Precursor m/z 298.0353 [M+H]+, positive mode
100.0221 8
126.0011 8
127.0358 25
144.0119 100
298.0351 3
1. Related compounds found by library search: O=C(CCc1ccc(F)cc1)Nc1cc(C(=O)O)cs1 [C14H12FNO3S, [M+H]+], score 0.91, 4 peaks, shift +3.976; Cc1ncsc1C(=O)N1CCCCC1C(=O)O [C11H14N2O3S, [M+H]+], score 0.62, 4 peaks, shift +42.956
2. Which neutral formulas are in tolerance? C8H13ClN3O5P (-0.4 ppm), C13H9F2NO3S (+3.0 ppm), C10H9Cl2N7 (-5.5 ppm), C7H12Cl2F3N3O2 (+7.3 ppm); 57 CHNOPSFCl formulas within 10 ppm
3. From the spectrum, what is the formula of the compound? C13H9F2NO3S
4. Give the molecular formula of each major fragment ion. 144.0119 C5H6NO2S+, 127.0358 C7H5F2+, 126.0011 C5H4NOS+, 100.0221 C4H6NS+
5. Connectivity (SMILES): O=C(Cc1ccc(F)c(F)c1)Nc1cc(C(=O)O)cs1
6. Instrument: Bruker timsTOF Pro 2
7. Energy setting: 20 eV
8. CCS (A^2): 169.4
